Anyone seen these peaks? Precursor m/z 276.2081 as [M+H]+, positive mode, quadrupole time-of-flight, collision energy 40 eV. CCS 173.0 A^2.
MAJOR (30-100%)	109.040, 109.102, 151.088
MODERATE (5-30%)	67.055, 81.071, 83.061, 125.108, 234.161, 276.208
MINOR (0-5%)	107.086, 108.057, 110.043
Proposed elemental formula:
C16H25N3O
Structure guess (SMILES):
Cc1c(C(=O)NCC23CCC(CC2)C3)cnn1C(C)C
What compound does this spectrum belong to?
N-({bicyclo[2.2.1]heptan-1-yl}methyl)-5-methyl-1-(propan-2-yl)-1H-pyrazole-4-carboxamide
